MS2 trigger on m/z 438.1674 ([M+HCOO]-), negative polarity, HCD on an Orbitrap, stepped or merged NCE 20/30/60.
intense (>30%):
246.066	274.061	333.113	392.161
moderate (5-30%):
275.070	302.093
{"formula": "C22H23N3O4", "fragments": "392.161 C22H22N3O4-; 302.093 C18H12N3O2-; 274.061 C16H8N3O2-", "class": "Diazanaphthalenes / Benzodiazines", "name": "Erlotinib", "smiles": "C#Cc1cccc(Nc2ncnc3cc(OCCOC)c(OCCOC)cc23)c1"}
